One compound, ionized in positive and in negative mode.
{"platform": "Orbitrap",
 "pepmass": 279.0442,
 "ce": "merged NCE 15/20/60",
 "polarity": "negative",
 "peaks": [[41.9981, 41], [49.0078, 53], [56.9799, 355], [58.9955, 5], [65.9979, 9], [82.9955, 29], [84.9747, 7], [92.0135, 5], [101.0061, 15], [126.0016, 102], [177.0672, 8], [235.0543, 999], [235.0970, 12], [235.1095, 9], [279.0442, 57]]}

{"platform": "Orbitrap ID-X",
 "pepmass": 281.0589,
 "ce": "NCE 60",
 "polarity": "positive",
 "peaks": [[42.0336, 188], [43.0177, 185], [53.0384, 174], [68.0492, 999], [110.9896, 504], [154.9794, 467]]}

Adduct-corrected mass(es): 280.0515 from 279.0442 as [M-H]-, 280.0516 from 281.0589 as [M+H]+.
FORMULA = C12H12N2O4S
FRAGMENTS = from the [M-H]- precursor, 235.0543 C11H11N2O2S-, 126.0016 C5H4NOS-, 41.9981 CNO-
SMILES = Cc1noc(C)c1CNC(=O)c1ccc(C(=O)O)s1
NAME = 5-{[(3,5-dimethyl-1,2-oxazol-4-yl)methyl]carbamoyl}thiophene-2-carboxylic acid
